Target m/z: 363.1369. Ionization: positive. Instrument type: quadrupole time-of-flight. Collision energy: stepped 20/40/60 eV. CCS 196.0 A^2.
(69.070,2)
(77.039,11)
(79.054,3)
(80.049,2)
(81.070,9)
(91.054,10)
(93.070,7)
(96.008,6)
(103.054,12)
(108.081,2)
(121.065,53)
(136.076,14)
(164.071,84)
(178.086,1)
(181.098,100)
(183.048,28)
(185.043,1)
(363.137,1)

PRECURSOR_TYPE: [M+H]+. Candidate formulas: C18H22N2O4S (-1.1 ppm), C15H23FN2O5S (-4.3 ppm), C11H22F3N4O4P (-9.5 ppm); 106 CHNOPSFCl formulas within 10 ppm. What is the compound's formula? C18H22N2O4S. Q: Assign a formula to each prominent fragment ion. 181.098 C9H13N2O2+, 164.071 C9H10NO2+, 121.065 C8H9O+. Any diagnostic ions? 91.054 = benzyl/tropylium, 77.039 = phenyl. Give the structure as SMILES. CC(NC(=O)c1coc(C2CCCC2)n1)c1ccc(S(C)(=O)=O)cc1.
